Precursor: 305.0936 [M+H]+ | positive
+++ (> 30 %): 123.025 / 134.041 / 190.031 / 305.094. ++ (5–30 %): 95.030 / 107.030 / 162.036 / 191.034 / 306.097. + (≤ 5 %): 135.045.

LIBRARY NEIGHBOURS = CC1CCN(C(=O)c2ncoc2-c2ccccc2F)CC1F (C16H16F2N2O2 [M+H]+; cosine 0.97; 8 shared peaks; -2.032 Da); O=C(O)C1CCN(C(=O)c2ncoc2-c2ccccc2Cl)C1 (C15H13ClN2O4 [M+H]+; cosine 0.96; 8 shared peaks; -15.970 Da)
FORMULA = C15H13FN2O4
PRECURSOR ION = C15H14FN2O4+
SMILES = O=C(O)C1CCN(C(=O)c2ncoc2-c2ccccc2F)C1
INSTRUMENT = Bruker timsTOF Pro 2
COLLISION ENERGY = stepped 20/40/60 eV
CCS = 161.1
